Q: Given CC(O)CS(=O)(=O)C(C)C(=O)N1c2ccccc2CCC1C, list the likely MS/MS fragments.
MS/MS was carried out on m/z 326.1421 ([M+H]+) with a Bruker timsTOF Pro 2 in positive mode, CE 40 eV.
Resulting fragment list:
(105.0007 7) = C3H5O2S+
(106.0659 28) = C7H8N+
(118.0656 4) = C8H8N+
(120.0813 13) = C8H10N+
(131.0858 5) = C10H11+
(132.0815 25) = C9H10N+
(146.0604 2) = C9H8NO+
(146.0971 19) = C10H12N+
(147.1045 13) = C10H13N+
(148.1123 19) = C10H14N+
(160.0761 9) = C10H10NO+
(170.0973 6) = C12H12N+
(174.0924 10) = C11H12NO+
(174.1282 5) = C12H16N+
(188.1077 100) = C12H14NO+
(202.1234 12) = C13H16NO+
(203.1310 44) = C13H17NO+
CCS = 167.9
